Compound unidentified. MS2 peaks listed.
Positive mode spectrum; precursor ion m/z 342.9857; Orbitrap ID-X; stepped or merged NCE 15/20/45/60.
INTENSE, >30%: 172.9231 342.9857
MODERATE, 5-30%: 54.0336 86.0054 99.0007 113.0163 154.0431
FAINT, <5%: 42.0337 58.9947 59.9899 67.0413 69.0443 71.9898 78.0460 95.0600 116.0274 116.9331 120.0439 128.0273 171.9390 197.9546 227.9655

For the [M+H]+ case the neutral comes to 342.9857 - 1.0073 = 341.9784 Da.
Elemental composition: C11H11BrN4O2S, -0.5 ppm, RDBE 8.
Reading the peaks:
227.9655 C8H7BrNO2+, loss of C3H5N3S
172.9231 C5H2BrO2+, loss of C6H10N4S
171.9390 C5H3BrNO+, loss of C6H9N3OS
154.0431 C6H8N3S+, loss of C5H4BrNO2
128.0273 C4H6N3S+, loss of C7H6BrNO2
113.0163 C4H5N2S+, loss of C7H7BrN2O2
99.0007 C3H3N2S+, loss of C8H9BrN2O2
69.0443 C3H5N2+, loss of C8H7BrN2O2S
54.0336 C3H4N+, loss of C8H8BrN3O2S
Which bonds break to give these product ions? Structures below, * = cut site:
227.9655 *CC(C*)NC(=O)c1ccc(Br)o1
172.9231 *C(=O)c1ccc(Br)o1
154.0431 *C1CN(c2nnc(C)s2)C1
99.0007 *c1nnc(C)s1
The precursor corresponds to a C11H11BrN4O2S species with structure Cc1nnc(N2CC(NC(=O)c3ccc(Br)o3)C2)s1.
